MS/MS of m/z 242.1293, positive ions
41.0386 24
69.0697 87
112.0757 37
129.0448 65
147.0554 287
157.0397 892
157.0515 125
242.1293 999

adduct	[M+H]+
formula	C14H15N3O
fragments	157.0397 C9H5N2O+, 129.0448 C8H5N2+, 112.0757 C6H10NO+, 69.0697 C5H9+
rdbe	9
class	Piperidines / N-acylpiperidines
smiles	O=C(c1ccc2nccnc2c1)N1CCCCC1
name	Ampalex
instrument	Orbitrap ID-X
collision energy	merged NCE 20/45/60
